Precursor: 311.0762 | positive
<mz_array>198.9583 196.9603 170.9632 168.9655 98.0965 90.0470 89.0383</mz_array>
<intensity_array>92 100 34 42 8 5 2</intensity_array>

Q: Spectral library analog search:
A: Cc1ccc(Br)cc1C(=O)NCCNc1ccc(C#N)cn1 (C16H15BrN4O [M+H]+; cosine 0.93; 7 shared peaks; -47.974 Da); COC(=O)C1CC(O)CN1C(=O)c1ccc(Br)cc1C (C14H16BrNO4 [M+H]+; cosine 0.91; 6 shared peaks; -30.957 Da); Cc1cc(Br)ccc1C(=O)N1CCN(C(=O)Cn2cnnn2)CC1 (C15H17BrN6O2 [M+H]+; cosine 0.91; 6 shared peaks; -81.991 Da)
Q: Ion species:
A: [M+H]+
Q: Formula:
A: C14H19BrN2O
Q: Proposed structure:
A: Cc1c(Br)cccc1C(=O)NCC1CCCNC1
Q: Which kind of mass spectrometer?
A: Bruker timsTOF Pro 2
Q: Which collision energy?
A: 40 eV
Q: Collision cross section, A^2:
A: 167.7
